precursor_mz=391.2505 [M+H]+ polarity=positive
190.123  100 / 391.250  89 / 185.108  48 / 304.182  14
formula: C24H30N4O
smiles: Cc1ccc(CNCc2ccccc2CN2CCC(O)C2)c(-c2cnn(C)c2)c1
instrument: Bruker timsTOF Pro 2
collision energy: 20 eV
